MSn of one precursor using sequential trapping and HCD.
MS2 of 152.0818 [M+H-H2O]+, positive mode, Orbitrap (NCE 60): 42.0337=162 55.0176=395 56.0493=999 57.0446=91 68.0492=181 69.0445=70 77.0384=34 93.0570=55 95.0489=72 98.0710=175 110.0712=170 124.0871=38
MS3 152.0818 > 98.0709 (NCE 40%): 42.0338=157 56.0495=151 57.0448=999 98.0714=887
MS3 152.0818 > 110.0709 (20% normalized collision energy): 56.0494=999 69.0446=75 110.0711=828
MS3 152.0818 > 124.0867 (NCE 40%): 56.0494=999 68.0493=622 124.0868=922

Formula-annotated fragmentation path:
C7H10N3O+ -(C3H2O)-> C4H8N3+
C7H10N3O+ -(C2H2O)-> C5H8N3+
C7H10N3O+ -(CO)-> C6H10N3+
{"formula": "C7H11N3O2", "smiles": "C(=O)(O)CCc1nnc(C)n1C"}
